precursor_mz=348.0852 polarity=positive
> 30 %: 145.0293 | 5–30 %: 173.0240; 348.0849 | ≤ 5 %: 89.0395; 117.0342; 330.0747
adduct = [M+H]+
neutral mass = 347.0769
formula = C18H12F3NO3
fragments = 173.0240 C10H5O3+
smiles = O=C(c1cc2ccccc2c(=O)o1)N(CC(F)(F)F)c1ccccc1
name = 1-oxo-N-phenyl-N-(2,2,2-trifluoroethyl)-1H-isochromene-3-carboxamide
instrument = Bruker timsTOF Pro 2
collision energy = 20 eV
ccs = 181.7
